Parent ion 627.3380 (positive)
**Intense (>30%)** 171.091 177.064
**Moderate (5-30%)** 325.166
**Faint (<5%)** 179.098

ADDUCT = [2M+Na]+
FORMULA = C16H22N4O2
RDBE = 8
GROUPS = lactam, urea, pyridine
SMILES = C1CCCNC(=O)C1NC(=O)N(Cc1ccccn1)C1CC1
INSTRUMENT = Bruker timsTOF Pro 2
COLLISION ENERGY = 60 eV
CCS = 236.9
